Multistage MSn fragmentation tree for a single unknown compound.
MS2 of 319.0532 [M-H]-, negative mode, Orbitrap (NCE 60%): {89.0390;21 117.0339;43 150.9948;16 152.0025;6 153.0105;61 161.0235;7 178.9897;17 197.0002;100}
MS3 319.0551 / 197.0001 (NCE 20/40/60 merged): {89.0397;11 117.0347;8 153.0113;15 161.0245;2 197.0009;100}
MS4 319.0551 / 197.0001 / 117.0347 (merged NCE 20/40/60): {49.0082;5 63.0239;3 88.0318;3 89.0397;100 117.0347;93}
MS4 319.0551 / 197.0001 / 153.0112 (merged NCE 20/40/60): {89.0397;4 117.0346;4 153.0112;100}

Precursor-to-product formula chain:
C17H13ClFO3-, minus C8H7F gives C9H6ClO3-, minus CHClO2 gives C8H5O-
C17H13ClFO3-, minus C8H7F gives C9H6ClO3-, minus CO2 gives C8H6ClO-
formula: C17H14ClFO3
name: (E)-4-FLUOROPHENETHYL 3-(4-CHLORO-3-HYDROXYPHENYL)ACRYLATE
smiles: O=C(C=Cc1ccc(Cl)c(O)c1)OCCc1ccc(F)cc1
